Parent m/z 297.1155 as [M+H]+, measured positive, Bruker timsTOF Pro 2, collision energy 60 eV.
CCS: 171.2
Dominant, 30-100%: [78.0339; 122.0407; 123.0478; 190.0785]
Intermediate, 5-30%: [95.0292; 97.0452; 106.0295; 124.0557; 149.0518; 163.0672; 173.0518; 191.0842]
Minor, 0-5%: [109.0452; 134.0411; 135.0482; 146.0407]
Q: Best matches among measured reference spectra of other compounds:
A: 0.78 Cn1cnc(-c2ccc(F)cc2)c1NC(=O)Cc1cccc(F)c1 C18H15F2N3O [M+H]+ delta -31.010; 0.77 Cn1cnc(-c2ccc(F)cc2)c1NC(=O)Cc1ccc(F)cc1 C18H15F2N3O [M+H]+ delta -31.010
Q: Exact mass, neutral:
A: 296.1073
Q: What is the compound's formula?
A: C16H13FN4O
Q: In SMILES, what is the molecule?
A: Cn1cnc(-c2ccc(F)cc2)c1NC(=O)c1cccnc1
Q: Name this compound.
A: N-[4-(4-fluorophenyl)-1-methyl-1H-imidazol-5-yl]pyridine-3-carboxamide
